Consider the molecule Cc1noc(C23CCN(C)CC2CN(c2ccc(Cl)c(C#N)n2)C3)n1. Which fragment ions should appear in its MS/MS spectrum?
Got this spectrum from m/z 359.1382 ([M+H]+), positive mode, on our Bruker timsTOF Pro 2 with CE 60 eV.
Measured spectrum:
>30%	91.055, 93.058, 94.065, 107.073, 108.081, 120.081, 121.088, 136.990, 166.017, 180.033, 203.035, 204.034, 215.025, 230.048
CCS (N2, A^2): 180.9
